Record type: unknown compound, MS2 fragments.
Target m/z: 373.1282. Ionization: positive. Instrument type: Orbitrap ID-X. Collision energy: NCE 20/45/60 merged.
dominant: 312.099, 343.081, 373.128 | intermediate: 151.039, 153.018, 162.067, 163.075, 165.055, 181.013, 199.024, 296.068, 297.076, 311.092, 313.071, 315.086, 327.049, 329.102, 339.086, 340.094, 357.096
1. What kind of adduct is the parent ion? [M+H]+
2. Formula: C20H20O7
3. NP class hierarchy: Shikimates and Phenylpropanoids; Flavonoids
4. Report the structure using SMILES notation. COc1cc2oc(-c3ccc(OC)c(OC)c3)cc(=O)c2c(OC)c1OC
5. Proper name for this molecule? Sinensetin
